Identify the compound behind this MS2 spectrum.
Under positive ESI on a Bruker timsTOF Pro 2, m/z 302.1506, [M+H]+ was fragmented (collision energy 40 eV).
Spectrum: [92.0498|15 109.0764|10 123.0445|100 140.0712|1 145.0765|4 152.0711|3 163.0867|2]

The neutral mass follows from [M+H]+ as 302.1506 - 1.0073 = 301.1433 Da.
Considering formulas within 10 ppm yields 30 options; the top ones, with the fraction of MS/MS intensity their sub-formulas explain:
C9H19N9OS 0.0 ppm, 100%
C16H19N3O3 +2.3 ppm, 100%
C10H20N7O2P +5.7 ppm, 100%
Candidate C16H19N3O3 preferred (+2.3 ppm, RDBE 9); candidates such as C9H19N9OS achieve the same coverage only with more heteroatom kinds.
Proposed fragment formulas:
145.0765 C9H9N2+, loss of C7H11NO3
123.0445 C7H7O2+, loss of C9H13N3O
109.0764 C6H9N2+, loss of C10H11NO3
92.0498 C6H6N+, loss of C10H14N2O3
Cleaved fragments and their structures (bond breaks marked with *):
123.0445 *C(=O)c1oc(C)cc1C
109.0764 *NCc1ccccn1
92.0498 *Cc1ccccn1
Spectrum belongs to 3-[(3,5-dimethylfuran-2-yl)formamido]-N-[(pyridin-2-yl)methyl]propanamide (C16H19N3O3); structure given as c1cccnc1CNC(=O)CCNC(=O)c1oc(C)cc1C.
